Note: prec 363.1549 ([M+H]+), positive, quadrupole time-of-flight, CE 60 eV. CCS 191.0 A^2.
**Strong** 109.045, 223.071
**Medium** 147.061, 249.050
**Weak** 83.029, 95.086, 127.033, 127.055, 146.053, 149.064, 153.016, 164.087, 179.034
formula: C19H23FN2O2S
groups: amide; benzene ring; thiazole; aryl fluoride
smiles: c1(F)ccc(Cc2sc(NC(=O)C3CC(C)OC(C)C3)nc2C)cc1
